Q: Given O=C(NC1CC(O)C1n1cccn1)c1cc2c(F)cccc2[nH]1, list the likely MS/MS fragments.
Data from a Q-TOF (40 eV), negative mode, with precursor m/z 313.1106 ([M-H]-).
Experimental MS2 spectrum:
114.035	5
133.034	3
134.041	100
177.047	6
203.063	7
227.063	3
CCS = 173.8
